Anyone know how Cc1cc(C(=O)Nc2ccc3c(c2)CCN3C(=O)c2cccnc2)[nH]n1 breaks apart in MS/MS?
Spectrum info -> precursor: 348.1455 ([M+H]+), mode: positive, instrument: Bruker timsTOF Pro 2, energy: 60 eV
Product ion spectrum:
MINOR (below 5%):
80.049 [C5H6N+]	116.050 [C8H6N+]	223.087 [C14H11N2O+]
INTERMEDIATE (5-30%):
78.034 [C5H4N+]	106.029 [C6H4NO+]	108.045 [C6H6NO+]	133.076 [C8H9N2+]	134.084 [C8H10N2+]
DOMINANT (above 30% of base peak):
109.040 [C5H5N2O+]
CCS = 179.8
